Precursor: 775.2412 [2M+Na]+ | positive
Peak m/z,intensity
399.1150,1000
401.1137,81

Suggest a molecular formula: C19H21FN2O3S. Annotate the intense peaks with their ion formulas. 399.1150 C19H21FN2NaO3S+. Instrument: Bruker timsTOF Pro 2. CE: 40 eV. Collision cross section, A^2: 268.3.
